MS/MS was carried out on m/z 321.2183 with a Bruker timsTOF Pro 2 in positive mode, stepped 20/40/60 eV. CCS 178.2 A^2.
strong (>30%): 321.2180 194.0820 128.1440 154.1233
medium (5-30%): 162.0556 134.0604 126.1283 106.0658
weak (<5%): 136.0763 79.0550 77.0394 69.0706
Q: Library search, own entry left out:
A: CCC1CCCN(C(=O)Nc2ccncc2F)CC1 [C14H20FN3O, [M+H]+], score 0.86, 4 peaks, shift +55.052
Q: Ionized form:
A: [M+H]+
Q: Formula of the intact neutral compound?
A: C18H28N2O3
Q: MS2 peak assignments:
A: 194.0820 C10H12NO3+, 154.1233 C9H16NO+, 128.1440 C8H18N+
Q: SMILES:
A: C(=O)(c1[nH]c(CC)c(C(=O)OC)c1C)N1CC(C)CCCC1C
Q: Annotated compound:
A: methyl 5-(2,6-dimethylazepane-1-carbonyl)-2-ethyl-4-methyl-1H-pyrrole-3-carboxylate
